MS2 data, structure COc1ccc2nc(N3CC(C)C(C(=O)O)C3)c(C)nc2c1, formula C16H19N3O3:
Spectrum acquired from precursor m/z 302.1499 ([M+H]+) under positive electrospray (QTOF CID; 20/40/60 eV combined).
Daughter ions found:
high: 173.0718, 284.1402, 302.1510. mid: 77.0397, 102.0346, 117.0217, 132.0691, 175.0872, 256.1455, 266.1297. low: 160.0626, 202.0984.
